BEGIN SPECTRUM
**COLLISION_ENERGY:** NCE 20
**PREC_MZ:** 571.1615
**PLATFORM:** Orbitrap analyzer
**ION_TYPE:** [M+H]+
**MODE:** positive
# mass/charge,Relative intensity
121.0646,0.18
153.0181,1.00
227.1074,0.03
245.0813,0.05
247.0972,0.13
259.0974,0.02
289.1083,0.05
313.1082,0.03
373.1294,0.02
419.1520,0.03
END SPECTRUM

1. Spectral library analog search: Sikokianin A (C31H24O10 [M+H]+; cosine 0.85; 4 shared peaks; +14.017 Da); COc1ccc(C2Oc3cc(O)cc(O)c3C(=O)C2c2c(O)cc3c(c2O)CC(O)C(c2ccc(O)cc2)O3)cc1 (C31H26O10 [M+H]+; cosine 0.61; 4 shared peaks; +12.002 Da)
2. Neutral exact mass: 570.1526
3. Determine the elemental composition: C32H26O10
4. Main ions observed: 247.0972 C14H15O4+, 153.0181 C7H5O4+, 121.0646 C8H9O+
